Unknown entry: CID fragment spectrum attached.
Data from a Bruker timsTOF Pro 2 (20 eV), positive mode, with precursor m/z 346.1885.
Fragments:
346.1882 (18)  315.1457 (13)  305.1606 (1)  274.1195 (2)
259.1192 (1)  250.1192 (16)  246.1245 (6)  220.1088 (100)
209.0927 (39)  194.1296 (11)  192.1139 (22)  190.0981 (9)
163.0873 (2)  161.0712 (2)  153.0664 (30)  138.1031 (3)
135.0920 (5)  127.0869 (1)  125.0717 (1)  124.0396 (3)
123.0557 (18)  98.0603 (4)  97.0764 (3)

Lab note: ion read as [M+H]+, so M = 346.1885 - 1.0073 = 345.1812 Da.
Accurate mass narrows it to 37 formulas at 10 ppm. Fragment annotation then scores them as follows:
C17H23N5O3 +3.3 ppm, 100%
C12H24ClN9O +5.8 ppm, 96%
C11H24N9O2P +6.3 ppm, 100%
C12H21F2N9O -7.2 ppm, 88%
C14H25ClFN7 -9.2 ppm, 75%
Fragment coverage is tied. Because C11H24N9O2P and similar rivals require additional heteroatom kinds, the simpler C17H23N5O3 is chosen (+3.3 ppm; RDBE 9).
Formulas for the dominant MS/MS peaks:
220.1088 C11H14N3O2+, loss of C6H10N2O
209.0927 C10H13N2O3+, loss of C7H11N3
192.1139 C10H14N3O+, loss of C7H10N2O2
153.0664 C7H9N2O2+, loss of C10H15N3O
123.0557 C6H7N2O+, loss of C11H17N3O2
Result: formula C17H23N5O3, SMILES CCc1onc(C)c1NC(=O)C1CC(=O)N(C)C1c1cnn(C)c1C
